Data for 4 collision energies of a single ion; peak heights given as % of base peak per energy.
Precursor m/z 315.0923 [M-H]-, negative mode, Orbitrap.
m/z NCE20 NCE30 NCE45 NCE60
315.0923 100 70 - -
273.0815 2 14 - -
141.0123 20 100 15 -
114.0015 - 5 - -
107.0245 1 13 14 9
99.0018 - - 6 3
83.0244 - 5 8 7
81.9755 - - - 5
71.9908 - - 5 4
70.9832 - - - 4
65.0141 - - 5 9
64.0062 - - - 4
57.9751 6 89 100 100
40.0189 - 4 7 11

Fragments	273.0815 C13H13N4OS-, 141.0123 C5H5N2OS-, 40.0189 C2H2N-
Formula	C15H16N4O2S
Smiles	CC(=O)Nc1nc(C(=O)Nc2ccc3c(c2)N(C)CC3)cs1
